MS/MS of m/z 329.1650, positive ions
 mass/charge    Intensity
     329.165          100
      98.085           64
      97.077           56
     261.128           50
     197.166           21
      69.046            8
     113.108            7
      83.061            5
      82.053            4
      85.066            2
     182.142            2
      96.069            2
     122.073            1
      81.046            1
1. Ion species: [M+H]+
2. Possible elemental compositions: C14H24N4O3S (+2.5 ppm), C14H24F4N2S (-5.8 ppm), C16H25ClN2O3 (+7.2 ppm); 43 CHNOPSFCl formulas within 10 ppm
3. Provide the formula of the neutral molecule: C14H24N4O3S
4. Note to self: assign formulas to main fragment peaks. 261.128 C11H21N2O3S+; 98.085 C5H10N2+; 97.077 C5H9N2+
5. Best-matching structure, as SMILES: CN1CCN(S(=O)(=O)CC2CCCCO2)CC1c1ncc[nH]1
6. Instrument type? Bruker timsTOF Pro 2
7. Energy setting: stepped 20/40/60 eV
8. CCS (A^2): 172.0
